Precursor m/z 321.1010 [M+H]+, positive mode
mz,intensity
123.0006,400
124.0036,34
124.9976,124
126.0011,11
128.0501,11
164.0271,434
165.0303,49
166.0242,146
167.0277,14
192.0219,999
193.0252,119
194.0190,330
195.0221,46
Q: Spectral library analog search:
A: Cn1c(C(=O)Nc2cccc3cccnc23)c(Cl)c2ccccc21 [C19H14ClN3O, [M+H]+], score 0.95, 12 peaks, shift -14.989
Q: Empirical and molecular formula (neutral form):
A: C16H17ClN2O3
Q: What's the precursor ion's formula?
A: C16H18ClN2O3+
Q: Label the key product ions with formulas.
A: 192.0219 C10H7ClNO+, 164.0271 C9H7ClN+
Q: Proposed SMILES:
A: C1CC1C(NC(=O)c1c(Cl)c2ccccc2n1C)C(=O)OC
Q: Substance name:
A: methyl 2-[(3-chloro-1-methyl-1H-indol-2-yl)formamido]-2-cyclopropylacetate
Q: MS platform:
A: Bruker timsTOF Pro 2
Q: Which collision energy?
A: 40 eV
Q: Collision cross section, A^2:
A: 169.1
